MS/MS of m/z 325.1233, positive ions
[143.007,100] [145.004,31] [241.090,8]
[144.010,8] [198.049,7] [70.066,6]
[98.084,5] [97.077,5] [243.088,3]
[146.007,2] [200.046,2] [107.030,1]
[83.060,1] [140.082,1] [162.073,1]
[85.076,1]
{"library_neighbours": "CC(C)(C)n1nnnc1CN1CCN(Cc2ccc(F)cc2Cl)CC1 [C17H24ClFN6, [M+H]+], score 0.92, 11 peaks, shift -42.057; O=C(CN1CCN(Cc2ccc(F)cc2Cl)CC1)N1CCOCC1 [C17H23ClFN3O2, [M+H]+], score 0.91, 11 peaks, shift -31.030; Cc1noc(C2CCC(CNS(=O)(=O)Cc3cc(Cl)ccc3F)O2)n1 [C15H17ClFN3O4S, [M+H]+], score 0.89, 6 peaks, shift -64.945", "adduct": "[M+H]+", "formula": "C15H18ClFN4O", "fragments": "241.090 C12H15ClFN2+, 198.049 C10H10ClFN+, 143.007 C7H5ClF+, 98.084 C5H10N2+, 97.077 C5H9N2+, 70.066 C4H8N+", "smiles": "Cc1nc(CN2CCN(Cc3ccc(F)cc3Cl)CC2)no1", "name": "1-[(2-chloro-4-fluorophenyl)methyl]-4-[(5-methyl-1,2,4-oxadiazol-3-yl)methyl]piperazine", "instrument": "Bruker timsTOF Pro 2", "collision_energy": "40 eV", "ccs": "173.6"}
